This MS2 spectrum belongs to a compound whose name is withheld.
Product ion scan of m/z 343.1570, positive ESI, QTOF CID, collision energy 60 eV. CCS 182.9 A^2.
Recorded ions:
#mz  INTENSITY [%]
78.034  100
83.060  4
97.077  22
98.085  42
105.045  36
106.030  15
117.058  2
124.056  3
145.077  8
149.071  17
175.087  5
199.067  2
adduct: [M+H]+
formula: C18H19FN4O2
smiles: N1(CC(=O)Nc2ccc(F)cc2)CCN(C(=O)c2ccccn2)CC1
name: N-(4-fluorophenyl)-2-[4-(pyridine-2-carbonyl)piperazin-1-yl]acetamide
